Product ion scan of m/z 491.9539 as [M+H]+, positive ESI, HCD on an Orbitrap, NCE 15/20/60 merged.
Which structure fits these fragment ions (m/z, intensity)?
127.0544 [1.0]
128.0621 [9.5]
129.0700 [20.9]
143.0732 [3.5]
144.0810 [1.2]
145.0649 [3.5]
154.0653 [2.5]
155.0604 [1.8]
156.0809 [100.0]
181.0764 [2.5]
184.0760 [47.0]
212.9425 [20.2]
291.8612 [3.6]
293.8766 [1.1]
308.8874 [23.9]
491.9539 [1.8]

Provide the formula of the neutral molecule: C19H15Br2N3O3
So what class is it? Benzenoids / Naphthalenes
Propose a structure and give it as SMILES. O=C(CNc1ccc2ccccc2c1)NN=Cc1cc(Br)c(O)c(Br)c1O
